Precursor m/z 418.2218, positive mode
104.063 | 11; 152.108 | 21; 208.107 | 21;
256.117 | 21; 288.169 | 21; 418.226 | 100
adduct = [M+Na]+
candidate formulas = C22H29N5O2 (+1.1 ppm), C16H31F2N5O4 (-4.6 ppm), C19H35F2NO3S (+5.1 ppm); 35 CHNOPSFCl formulas within 10 ppm
formula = C22H29N5O2
groups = amide; benzene ring; pyrrolidine
smiles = N1(C(=O)c2ncn(C)n2)CCC2(CCN(C(=O)CC(CC)c3ccccc3)C2)C1
instrument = Bruker timsTOF Pro 2
collision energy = 20/60 eV combined
ccs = 270.6
